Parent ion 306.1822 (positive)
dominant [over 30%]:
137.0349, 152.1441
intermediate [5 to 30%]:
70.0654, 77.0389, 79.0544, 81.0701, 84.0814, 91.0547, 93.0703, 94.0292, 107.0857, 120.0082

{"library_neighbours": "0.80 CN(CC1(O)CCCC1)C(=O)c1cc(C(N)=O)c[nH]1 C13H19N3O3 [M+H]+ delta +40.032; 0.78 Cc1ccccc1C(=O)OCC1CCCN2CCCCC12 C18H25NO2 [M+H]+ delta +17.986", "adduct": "[M+H]+", "formula": "C16H23N3O3", "precursor_ion": "C16H24N3O3+", "fragments": "152.1441 C10H18N+; 137.0349 C6H5N2O2+; 93.0703 C7H9+", "diagnostic_ions": "70.0654 = pyrrolinium (proline/pyrrolidine immonium)", "smiles": "NC(=O)c1c[nH]c(C(=O)N2CCCC2C2CCCCC2O)c1", "instrument": "Bruker timsTOF Pro 2", "collision_energy": "60 eV"}
